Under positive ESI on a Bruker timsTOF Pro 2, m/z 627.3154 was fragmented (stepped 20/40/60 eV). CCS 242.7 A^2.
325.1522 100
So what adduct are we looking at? [2M+Na]+. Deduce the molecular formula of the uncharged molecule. C17H22N2O3. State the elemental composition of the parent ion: C34H44N4NaO6+. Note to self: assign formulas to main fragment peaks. 325.1522 C17H22N2NaO3+.
